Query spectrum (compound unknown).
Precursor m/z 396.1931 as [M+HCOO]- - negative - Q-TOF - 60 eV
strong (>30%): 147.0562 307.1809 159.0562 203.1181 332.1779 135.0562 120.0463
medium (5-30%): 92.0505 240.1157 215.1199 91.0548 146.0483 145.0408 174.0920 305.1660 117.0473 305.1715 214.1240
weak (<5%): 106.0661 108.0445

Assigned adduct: [M+HCOO]-. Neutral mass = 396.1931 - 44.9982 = 351.1949 Da.
31 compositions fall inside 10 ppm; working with C21H25N3O2 (+0.6 ppm; RDBE 11).
Main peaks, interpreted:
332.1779 C21H22N3O-, loss of CH4O3
307.1809 C20H23N2O-, loss of C2H3NO3
203.1181 C12H15N2O-, loss of C10H11NO3
159.0562 C9H7N2O-, loss of C13H19NO3
147.0562 C8H7N2O-, loss of C14H19NO3
135.0562 C7H7N2O-, loss of C15H19NO3
120.0463 C7H6NO-, loss of C15H20N2O3
Substructure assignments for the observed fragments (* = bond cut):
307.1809 *Nc1cccc(C(=O)N2CCC(CCc3ccccc3)CC2)c1
203.1181 *Nc1cccc(C(=O)N2CCC(*)CC2)c1
135.0562 *c1cccc(NC(N)=O)c1
The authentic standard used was {3-[4-(2-phenylethyl)piperidine-1-carbonyl]phenyl}urea, C21H25N3O2, SMILES C(=O)(c1cccc(NC(N)=O)c1)N1CCC(CCc2ccccc2)CC1.
